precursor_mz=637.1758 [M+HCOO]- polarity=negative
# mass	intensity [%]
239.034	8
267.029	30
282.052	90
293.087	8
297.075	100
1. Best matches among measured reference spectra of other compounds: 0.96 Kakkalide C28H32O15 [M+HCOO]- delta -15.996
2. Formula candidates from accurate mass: C21H34ClF4N6O3PS (+0.1 ppm), C32H32O9S (+1.5 ppm), C24H27F3N10OS2 (+2.2 ppm), C27H34Cl2N6O3S (-2.4 ppm), C28H32O14 (-2.7 ppm); 415 CHNOPSFCl formulas within 5 ppm
3. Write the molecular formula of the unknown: C28H32O14
4. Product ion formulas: 297.075 C17H13O5-; 293.087 C11H17O9-; 282.052 C16H10O5-
5. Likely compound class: Phenylpropanoids and polyketides > Isoflavonoids > Isoflavonoid O-glycosides
6. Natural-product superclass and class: Shikimates and Phenylpropanoids; Isoflavonoids
7. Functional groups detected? alcohol; methoxy; glycoside; benzene ring
8. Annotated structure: COc1ccc(-c2coc3c(OC)c(OC4OC(COC5OCC(O)(CO)C5O)C(O)C(O)C4O)ccc3c2=O)cc1
9. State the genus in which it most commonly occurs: Glycosmis
10. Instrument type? Orbitrap ID-X
11. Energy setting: merged NCE 15/20/60
